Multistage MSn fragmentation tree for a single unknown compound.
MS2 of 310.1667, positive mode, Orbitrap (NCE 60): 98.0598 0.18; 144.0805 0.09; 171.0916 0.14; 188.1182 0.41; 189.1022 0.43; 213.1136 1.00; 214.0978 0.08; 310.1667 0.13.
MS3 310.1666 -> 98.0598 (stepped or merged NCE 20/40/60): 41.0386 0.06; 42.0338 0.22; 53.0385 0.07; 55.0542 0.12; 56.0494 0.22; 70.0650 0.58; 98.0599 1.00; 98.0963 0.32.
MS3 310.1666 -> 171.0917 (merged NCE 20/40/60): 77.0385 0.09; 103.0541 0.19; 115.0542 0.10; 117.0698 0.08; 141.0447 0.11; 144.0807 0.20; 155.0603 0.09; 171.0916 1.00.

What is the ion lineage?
C17H20N5O+ -(C6H9N3O)-> C11H11N2+
ADDUCT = [M+H]+
FORMULA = C17H19N5O
SMILES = Cc1cc(C)c2nc(Nc3nc(=O)c(C)c(C)[nH]3)nc(C)c2c1
